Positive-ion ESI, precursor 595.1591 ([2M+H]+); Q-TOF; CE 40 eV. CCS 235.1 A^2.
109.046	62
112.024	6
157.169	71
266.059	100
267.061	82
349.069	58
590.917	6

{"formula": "C14H16ClNO4"}
